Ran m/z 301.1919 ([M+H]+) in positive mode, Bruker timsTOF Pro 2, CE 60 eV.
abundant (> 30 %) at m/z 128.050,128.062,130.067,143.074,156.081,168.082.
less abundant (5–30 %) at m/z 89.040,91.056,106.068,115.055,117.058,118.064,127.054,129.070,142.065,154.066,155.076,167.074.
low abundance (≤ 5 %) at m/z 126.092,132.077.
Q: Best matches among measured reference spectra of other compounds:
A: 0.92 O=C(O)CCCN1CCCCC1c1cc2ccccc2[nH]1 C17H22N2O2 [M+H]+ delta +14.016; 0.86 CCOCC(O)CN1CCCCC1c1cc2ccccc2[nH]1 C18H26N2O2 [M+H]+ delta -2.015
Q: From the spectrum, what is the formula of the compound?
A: C18H24N2O2
Q: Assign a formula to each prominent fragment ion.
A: 168.082 C12H10N+, 167.074 C12H9N+, 156.081 C11H10N+, 143.074 C10H9N+, 130.067 C9H8N+, 129.070 C10H9+, 128.062 C10H8+, 128.050 C9H6N+
Q: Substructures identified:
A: carboxylic acid; tertiary amine; benzene ring; indole; piperidine
Q: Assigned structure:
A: O=C(O)CCCCN1CCCCC1c1cc2ccccc2[nH]1
